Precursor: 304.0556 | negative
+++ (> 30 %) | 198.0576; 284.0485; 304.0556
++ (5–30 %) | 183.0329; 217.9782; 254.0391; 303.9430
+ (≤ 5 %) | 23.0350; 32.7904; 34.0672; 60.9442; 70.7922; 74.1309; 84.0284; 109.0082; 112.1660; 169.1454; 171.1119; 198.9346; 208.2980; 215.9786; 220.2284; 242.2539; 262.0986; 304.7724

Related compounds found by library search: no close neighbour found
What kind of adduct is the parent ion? [M-H]-
Monoisotopic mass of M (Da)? 305.0630
Candidate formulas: C13H14ClF2NO3 (-0.5 ppm), C9H12F5N3OS (+2.5 ppm), C12H6F3N7 (-2.6 ppm), C6H14ClF2N7OS (-2.7 ppm), C14H15N3OS2 (-9.1 ppm); 58 CHNOPSFCl formulas within 10 ppm
Empirical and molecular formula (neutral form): C13H14ClF2NO3
Report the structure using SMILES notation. O=C(c1cc(O)ccc1Cl)N1CCC(F)(F)C(CO)C1
What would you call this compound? 4-chloro-3-[4,4-difluoro-3-(hydroxymethyl)piperidine-1-carbonyl]phenol
MS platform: Bruker timsTOF Pro 2
Which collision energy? 20/40/60 eV combined
Collision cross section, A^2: 168.6
